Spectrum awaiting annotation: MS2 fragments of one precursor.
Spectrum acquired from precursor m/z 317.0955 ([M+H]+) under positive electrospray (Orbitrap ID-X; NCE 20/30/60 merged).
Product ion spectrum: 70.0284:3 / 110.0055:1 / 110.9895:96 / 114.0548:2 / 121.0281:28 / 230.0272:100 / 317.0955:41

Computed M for [M+H]+: 317.0955 - 1.0073 = 316.0882
Filtering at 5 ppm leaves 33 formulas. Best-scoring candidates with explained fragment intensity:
C16H16N2O3S +0.2 ppm, 100%
C9H16N8OS2 -2.0 ppm, 87%
C10H22Cl2N4OS -2.9 ppm, 57%
C11H17ClN6OS +2.9 ppm, 99%
C10H17N6O2PS +3.5 ppm, 100%
Coverage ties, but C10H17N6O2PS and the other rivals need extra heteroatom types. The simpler C16H16N2O3S is right (+0.2 ppm; RDBE 10).
Subformula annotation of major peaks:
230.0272 C12H8NO2S+, loss of morpholine (C4H9NO)
110.9895 C5H3OS+, loss of C11H14N2O2
70.0284 C3H4NO+, loss of C13H13NO2S
Candidate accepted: C1CN(C(=O)c2ccc(NC(=O)c3cccs3)cc2)CCO1, C16H16N2O3S.
